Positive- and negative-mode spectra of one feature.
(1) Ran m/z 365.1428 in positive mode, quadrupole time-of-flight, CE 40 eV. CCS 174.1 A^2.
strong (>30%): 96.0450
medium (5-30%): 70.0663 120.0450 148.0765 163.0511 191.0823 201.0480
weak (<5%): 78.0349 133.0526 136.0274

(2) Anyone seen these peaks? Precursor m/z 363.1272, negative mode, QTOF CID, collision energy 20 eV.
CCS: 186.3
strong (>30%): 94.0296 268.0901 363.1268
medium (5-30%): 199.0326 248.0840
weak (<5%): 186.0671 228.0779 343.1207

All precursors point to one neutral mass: 364.1355 from 365.1428 as [M+H]+, 364.1345 from 363.1272 as [M-H]-.
What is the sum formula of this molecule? C17H18F2N4O3
For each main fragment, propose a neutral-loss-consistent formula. from the [M-H]- precursor, 343.1207 C17H16FN4O3-; 268.0901 C12H12F2N3O2-; 248.0840 C12H11FN3O2-; 199.0326 C8H5F2N2O2-; 94.0296 C5H4NO-
Proposed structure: O=C(Nc1cccnc1OCC(F)F)N1CCC(Oc2cccnc2)C1
